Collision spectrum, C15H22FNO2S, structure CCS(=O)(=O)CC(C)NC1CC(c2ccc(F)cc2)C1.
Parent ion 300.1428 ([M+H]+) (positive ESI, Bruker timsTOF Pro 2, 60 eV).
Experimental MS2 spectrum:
**ABUNDANT [>30%]** 109.046
**LESS ABUNDANT [5-30%]** 83.030 127.055 128.063 133.046 134.053
**LOW ABUNDANCE [<5%]** 101.040 121.046 129.070 146.053 147.060 149.077
